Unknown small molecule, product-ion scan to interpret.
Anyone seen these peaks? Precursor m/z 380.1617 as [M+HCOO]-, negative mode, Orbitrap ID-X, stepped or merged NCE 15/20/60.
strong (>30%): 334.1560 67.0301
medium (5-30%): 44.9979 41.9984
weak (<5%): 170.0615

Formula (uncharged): C20H21N3O2
Can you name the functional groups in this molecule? amide, alcohol, benzene ring, imidazole
Elucidated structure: c1cccc2cc(C(=O)NC3CC(Cn4ccnc4)CC3O)ccc12
